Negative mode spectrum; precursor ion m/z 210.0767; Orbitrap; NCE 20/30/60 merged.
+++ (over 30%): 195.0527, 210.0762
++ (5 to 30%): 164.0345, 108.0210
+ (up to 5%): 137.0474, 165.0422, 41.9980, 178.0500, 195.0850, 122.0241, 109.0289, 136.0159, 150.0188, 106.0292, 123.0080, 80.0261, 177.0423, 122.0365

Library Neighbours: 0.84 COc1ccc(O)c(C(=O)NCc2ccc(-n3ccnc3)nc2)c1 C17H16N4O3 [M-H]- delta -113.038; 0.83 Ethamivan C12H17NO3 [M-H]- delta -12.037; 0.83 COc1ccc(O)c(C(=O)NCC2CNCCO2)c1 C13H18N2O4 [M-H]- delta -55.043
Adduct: [M-H]-
Candidate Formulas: C8H15F2NOS (-1.3 ppm), C5H14ClN5O2 (+1.8 ppm), C10H13NO4 (-2.3 ppm), C11H14FNS (+4.2 ppm)
Formula: C10H13NO4
Diagnostic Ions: 41.9980 = cyanate
Rdbe: 5
Class: Benzenoids > Phenols
Smiles: c1cc(O)c(OC)cc1C(=O)NCCO
Name: Bryonamide B
